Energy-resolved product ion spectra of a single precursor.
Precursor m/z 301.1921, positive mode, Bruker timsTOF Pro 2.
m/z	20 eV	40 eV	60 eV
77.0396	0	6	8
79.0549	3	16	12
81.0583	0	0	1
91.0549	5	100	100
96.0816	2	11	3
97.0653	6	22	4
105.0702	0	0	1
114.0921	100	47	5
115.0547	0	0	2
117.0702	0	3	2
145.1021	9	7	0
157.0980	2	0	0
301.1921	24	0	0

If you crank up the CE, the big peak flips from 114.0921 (C6H12NO+) to 91.0549 (C7H7+).
- PRECURSOR_TYPE: [M+H]+
- Which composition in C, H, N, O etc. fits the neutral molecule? C18H24N2O2
- SMILES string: O=C(NC1CC2CCC1O2)NC(c1ccccc1)C1CCC1
- Substance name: 1-[cyclobutyl(phenyl)methyl]-3-{7-oxabicyclo[2.2.1]heptan-2-yl}urea
